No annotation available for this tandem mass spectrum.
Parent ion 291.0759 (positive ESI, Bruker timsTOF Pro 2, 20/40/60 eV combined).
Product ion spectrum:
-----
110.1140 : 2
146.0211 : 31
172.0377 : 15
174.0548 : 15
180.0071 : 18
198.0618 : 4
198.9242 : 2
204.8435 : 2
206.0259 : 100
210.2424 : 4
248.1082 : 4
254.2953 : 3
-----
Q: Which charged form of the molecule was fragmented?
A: [M+H]+
Q: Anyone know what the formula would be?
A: C12H13F3N2OS
Q: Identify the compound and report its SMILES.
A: CC(Sc1ccc(C(F)(F)F)cn1)C(=O)NC1CC1
